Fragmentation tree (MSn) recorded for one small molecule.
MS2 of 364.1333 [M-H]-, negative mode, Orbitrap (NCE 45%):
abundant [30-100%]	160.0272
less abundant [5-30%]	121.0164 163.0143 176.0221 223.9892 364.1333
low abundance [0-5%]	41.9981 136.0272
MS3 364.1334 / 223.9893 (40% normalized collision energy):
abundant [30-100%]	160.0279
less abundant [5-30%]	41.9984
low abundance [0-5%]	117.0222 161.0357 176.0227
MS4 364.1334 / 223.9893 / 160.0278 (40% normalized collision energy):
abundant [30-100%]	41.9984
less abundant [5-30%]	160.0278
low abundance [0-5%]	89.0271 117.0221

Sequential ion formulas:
C17H22N3O4S-, minus C9H18N gives C8H4N2O4S-, minus O2S gives C8H4N2O2-
Neutral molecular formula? C17H23N3O4S. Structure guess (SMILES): CC(C1CCCCC1)N(C)S(=O)(=O)c1ccc2[nH]c(=O)[nH]c(=O)c2c1. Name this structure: N-(1-cyclohexylethyl)-N-methyl-2,4-dioxo-1,2,3,4-tetrahydroquinazoline-6-sulfonamide.
